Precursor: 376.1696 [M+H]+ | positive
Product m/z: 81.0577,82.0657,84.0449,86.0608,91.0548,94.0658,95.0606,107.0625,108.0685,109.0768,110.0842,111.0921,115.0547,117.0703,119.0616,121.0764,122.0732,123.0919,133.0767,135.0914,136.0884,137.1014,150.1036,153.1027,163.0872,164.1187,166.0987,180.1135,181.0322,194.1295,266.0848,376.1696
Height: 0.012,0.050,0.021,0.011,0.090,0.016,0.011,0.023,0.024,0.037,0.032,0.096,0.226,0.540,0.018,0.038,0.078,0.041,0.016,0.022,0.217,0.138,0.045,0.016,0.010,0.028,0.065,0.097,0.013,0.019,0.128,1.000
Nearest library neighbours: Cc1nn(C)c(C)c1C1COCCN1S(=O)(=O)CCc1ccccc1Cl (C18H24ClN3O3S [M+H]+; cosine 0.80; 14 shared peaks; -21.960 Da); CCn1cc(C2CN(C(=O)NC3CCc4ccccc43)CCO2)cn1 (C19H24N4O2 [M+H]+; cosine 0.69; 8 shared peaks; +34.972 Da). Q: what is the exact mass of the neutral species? 375.1617. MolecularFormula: C19H25N3O3S. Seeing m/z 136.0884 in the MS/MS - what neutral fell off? C12H16O3S. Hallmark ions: 91.0548 = benzyl/tropylium. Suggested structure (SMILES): Cc1nn(C)c(C)c1C1COCCN1S(=O)(=O)C1CC1c1ccccc1. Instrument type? Bruker timsTOF Pro 2. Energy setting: stepped 20/40/60 eV. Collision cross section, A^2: 188.9.
